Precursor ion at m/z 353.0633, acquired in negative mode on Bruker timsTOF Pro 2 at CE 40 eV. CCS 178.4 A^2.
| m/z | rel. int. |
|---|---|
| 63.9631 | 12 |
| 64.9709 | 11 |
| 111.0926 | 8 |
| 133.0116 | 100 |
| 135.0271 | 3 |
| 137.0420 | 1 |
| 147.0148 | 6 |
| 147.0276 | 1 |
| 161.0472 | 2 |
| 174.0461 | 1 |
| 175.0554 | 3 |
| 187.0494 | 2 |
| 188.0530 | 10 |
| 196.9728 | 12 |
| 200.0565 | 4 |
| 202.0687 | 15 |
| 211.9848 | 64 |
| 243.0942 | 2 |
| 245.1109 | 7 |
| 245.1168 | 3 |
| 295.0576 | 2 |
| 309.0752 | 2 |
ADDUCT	[M-H]-
FORMULA	C15H18N2O4S2
GROUPS	carboxylic acid, tertiary amine, sulfonamide, benzene ring, piperidine, thiophene
SMILES	O=C(O)CN1CCC(NS(=O)(=O)c2csc3ccccc23)CC1
